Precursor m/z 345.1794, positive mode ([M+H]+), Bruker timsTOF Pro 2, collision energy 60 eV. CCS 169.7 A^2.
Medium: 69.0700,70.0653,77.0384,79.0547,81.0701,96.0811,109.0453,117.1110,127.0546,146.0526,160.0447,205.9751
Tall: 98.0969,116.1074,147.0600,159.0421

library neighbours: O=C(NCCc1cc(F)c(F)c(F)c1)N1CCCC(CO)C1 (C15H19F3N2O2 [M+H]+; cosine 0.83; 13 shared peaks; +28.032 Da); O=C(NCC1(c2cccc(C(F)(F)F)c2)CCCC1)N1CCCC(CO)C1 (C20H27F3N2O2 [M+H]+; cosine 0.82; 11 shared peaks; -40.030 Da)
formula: C17H23F3N2O2
diagnostic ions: 77.0384 = phenyl
smiles: CC(Cc1ccccc1C(F)(F)F)NC(=O)N1CCCC(CO)C1
